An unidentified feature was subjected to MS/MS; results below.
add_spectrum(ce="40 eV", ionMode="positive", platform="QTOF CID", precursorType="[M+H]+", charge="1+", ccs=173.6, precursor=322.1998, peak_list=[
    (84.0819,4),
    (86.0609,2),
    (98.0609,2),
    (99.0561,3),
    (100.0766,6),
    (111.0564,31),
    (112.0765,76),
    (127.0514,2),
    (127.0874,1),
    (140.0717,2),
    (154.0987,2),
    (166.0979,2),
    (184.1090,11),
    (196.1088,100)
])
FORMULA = C14H23N7O2
GROUPS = tertiary amine; morpholine
SMILES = Cc1nnc(C2CN(Cc3nnnn3C(C)(C)C)CC(C)O2)o1
